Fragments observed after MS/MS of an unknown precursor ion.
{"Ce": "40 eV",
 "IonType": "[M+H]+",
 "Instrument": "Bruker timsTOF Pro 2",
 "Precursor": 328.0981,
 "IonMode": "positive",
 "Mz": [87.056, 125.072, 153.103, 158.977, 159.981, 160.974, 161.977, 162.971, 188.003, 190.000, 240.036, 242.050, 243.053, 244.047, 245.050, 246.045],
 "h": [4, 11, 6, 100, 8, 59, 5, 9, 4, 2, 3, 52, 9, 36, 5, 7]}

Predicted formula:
C15H19Cl2N3O
Which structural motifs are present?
tertiary amine; urea; benzene ring; piperidine; aryl chloride
Report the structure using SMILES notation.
O=C1NCCN1C1CCN(Cc2cc(Cl)cc(Cl)c2)CC1
